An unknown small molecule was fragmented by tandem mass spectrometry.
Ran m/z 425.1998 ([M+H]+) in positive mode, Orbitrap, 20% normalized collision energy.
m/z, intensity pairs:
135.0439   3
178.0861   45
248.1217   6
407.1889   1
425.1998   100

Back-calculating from [M+H]+, 425.1998 - 1.0073 yields a neutral mass of 424.1925 Da.
Mass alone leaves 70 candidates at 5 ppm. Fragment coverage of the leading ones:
C20H26F2N4O4 +0.7 ppm, 100%
C15H24N10O5 -1.4 ppm, 100%
C23H28N4O2S -1.8 ppm, 100%
C17H27F3N4O5 -2.0 ppm, 100%
C23H28N4O2S and C15H24N10O5 tie on the fragments. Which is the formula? C23H28N4O2S (-1.8 ppm, RDBE 12).
Annotated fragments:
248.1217 C13H18N3S+, loss of C10H11NO2
178.0861 C10H12NO2+, loss of C13H17N3S
135.0439 C8H7O2+, loss of C15H22N4S; methylenedioxybenzyl or methoxybenzoyl
Parts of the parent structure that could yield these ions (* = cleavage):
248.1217 *N1CCN(c2nc3c(C)c(C)ccc3s2)CC1
178.0861 *CCNC(=O)c1ccc(OC)cc1
135.0439 *C(=O)c1ccc(OC)cc1
Compound: COc1ccc(C(=O)NCCN2CCN(c3nc4c(C)c(C)ccc4s3)CC2)cc1; Formula: C23H28N4O2S
